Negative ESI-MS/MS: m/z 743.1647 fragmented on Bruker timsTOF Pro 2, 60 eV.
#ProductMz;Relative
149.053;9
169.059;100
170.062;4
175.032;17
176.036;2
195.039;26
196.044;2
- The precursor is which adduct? [2M-H]-
- Neutral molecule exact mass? 372.0868
- What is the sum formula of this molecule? C15H15F3N4O2S
- Fragment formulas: 195.039 C6H6F3N2O2-, 175.032 C6H5F2N2O2-, 149.053 C5H7F2N2O-
- Annotated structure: FC(F)(F)CNC(=O)C(C)NC(=O)Nc1csnc1-c1ccccc1
